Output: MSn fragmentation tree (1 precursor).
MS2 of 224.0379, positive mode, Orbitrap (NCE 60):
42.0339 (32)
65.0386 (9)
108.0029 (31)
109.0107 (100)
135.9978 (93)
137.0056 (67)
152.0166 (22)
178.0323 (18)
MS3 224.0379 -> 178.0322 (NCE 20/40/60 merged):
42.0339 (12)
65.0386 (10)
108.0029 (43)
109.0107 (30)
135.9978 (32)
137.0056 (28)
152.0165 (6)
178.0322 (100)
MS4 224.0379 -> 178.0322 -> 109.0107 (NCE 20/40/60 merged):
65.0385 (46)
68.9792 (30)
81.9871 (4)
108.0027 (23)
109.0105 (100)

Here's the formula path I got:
C10H10NO3S+ -(CH2O2)-> C9H8NOS+
Question: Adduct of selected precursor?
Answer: [M+H]+
Question: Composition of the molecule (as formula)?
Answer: C10H9NO3S
Question: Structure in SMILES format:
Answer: CC(C(=O)O)n1sc2ccccc2c1=O
